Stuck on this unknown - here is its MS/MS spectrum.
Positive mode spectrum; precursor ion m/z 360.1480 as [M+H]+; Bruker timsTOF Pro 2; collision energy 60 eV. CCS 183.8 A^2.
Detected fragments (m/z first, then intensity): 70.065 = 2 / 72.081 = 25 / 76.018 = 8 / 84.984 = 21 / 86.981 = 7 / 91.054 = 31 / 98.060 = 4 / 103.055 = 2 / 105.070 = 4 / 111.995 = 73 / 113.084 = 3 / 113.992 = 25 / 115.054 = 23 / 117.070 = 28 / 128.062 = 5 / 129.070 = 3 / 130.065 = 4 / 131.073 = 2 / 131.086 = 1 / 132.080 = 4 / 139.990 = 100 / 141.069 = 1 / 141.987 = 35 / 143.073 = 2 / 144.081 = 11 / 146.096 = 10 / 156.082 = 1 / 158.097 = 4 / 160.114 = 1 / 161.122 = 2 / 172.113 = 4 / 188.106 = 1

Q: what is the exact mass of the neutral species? 359.1401. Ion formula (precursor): C19H23ClN3O2+. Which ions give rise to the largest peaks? 139.990 C6H3ClNO+, 117.070 C9H9+, 111.995 C5H3ClN+, 91.054 C7H7+, 72.081 C4H10N+. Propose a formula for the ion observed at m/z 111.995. C5H3ClN+. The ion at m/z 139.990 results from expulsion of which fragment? C13H20N2O. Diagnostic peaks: 91.054 = benzyl/tropylium. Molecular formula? C19H22ClN3O2. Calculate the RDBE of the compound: 10. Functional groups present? amide; tertiary amine; benzene ring; pyridine; morpholine; aryl chloride. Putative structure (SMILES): CCN1CCOC(CNC(=O)c2ccncc2Cl)C1c1ccccc1.
